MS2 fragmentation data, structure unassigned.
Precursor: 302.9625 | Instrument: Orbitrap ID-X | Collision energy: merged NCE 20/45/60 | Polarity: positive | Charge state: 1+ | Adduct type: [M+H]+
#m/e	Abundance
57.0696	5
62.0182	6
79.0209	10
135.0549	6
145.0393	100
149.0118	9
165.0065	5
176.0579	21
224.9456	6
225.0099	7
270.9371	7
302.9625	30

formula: C9H7IN2O2
smiles: COC(=O)c1cccc2n[nH]c(I)c12
